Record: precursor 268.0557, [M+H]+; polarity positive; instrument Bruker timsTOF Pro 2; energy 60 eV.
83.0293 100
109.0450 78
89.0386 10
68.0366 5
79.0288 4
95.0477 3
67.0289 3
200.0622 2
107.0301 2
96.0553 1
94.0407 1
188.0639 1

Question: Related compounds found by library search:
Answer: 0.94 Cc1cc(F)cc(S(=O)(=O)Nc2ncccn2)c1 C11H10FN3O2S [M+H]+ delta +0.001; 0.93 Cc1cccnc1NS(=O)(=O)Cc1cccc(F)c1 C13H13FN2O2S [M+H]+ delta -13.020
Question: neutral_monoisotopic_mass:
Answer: 267.0478
Question: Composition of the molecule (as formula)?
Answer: C11H10FN3O2S
Question: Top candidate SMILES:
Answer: Cc1c(F)cccc1S(=O)(=O)Nc1ncccn1
Question: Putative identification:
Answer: 3-fluoro-2-methyl-N-(pyrimidin-2-yl)benzene-1-sulfonamide
